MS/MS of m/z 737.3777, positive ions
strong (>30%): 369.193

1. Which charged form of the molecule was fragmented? [2M+H]+
2. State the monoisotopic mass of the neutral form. 368.1848
3. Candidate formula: C20H24N4O3
4. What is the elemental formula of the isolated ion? C40H49N8O6+
5. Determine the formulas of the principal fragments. 369.193 C20H25N4O3+
6. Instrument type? Bruker timsTOF Pro 2
7. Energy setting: 20 eV
8. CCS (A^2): 277.4
